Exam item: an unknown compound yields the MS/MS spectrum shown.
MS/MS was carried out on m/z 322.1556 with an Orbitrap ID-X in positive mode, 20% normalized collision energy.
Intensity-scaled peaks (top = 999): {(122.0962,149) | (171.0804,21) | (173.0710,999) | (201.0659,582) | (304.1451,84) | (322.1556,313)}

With [M+H]+ as the ion type, we get M = 322.1556 - 1.0073 = 321.1483.
Got 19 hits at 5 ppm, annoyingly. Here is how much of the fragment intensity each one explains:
C13H25Cl2N5 -1.2 ppm, 95%
C16H20FN3O3 -1.7 ppm, 100%
C19H19N3O2 +1.9 ppm, 100%
C9H17F2N9O2 +3.1 ppm, 100%
C9H20FN9OS -3.8 ppm, 100%
Equal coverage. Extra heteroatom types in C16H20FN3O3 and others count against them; C19H19N3O2 stands (+1.9 ppm, RDBE 12).
Top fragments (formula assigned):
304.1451 C19H18N3O+, loss of water (H2O)
201.0659 C11H9N2O2+, loss of C8H11N
173.0710 C10H9N2O+, loss of C9H11NO
122.0962 C8H12N+, loss of C11H8N2O2
Give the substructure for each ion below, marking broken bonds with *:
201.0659 *C(=O)Cc1nn(C)c(=O)c2ccccc12
173.0710 *Cc1nn(C)c(=O)c2ccccc12
122.0962 *Nc1ccc(C)cc1C
Identified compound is N-(2,4-dimethylphenyl)-2-(3-methyl-4-oxo-3,4-dihydrophthalazin-1-yl)acetamide; C19H19N3O2; Cc1ccc(NC(=O)Cc2nn(C)c(=O)c3ccccc23)c(C)c1
Be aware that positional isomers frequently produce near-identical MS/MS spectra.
